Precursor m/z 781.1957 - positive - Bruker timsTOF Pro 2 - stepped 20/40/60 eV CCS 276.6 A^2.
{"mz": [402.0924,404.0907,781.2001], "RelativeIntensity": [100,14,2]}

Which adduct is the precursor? [2M+Na]+
Assigned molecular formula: C17H21N3O3S2
